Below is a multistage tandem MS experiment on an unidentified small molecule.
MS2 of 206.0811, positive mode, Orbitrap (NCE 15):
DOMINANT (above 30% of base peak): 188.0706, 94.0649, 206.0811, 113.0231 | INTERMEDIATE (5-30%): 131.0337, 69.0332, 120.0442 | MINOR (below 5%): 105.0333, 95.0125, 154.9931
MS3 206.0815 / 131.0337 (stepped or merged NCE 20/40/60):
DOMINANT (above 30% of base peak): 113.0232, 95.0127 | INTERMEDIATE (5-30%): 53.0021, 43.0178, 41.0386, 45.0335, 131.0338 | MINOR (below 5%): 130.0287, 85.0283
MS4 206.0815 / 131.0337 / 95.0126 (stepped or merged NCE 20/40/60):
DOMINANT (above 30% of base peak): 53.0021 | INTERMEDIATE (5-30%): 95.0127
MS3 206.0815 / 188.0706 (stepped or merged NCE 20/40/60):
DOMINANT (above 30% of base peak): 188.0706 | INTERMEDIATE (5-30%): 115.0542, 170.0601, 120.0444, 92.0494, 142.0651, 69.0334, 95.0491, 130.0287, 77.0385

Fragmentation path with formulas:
C11H12NO3+, minus H2O gives C11H10NO2+
1. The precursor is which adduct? [M+H]+
2. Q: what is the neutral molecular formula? C11H11NO3
3. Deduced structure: O=C(O)C1(C(=O)Nc2ccccc2)CC1
